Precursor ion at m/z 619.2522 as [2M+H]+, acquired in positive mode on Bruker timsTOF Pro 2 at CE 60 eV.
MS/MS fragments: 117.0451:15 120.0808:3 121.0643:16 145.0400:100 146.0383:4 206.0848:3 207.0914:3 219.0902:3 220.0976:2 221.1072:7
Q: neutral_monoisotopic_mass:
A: 309.1226
Q: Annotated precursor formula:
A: C32H31N10O4+
Q: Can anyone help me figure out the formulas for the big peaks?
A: 121.0643 C8H9O+
Q: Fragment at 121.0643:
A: C8H9O+
Q: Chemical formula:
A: C16H15N5O2
Q: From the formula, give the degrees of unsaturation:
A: 12
Q: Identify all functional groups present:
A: amide, alcohol, benzene ring
Q: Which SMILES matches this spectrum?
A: O=C(NCc1cccc(CO)c1)c1cccc(-n2cnnn2)c1
Q: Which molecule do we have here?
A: N-{[3-(hydroxymethyl)phenyl]methyl}-3-(1H-1,2,3,4-tetrazol-1-yl)benzamide
